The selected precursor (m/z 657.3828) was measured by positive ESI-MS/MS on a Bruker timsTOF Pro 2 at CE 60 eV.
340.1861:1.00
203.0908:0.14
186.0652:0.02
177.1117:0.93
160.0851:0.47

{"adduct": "[2M+Na]+", "neutral_mass": "317.1964", "formula": "C15H23N7O", "fragments": "340.1861 C15H23N7NaO+; 177.1117 C7H14N4Na+; 160.0851 C7H11N3Na+", "groups": "tertiary amine, urea, pyrazole", "name": "1-{1-[2-(dimethylamino)ethyl]-1H-pyrazol-3-yl}-3-[3-(2-methylcyclopropyl)-1H-pyrazol-5-yl]urea", "smiles": "N(C(=O)Nc1ccn(CCN(C)C)n1)c1cc(C2CC2C)n[nH]1"}
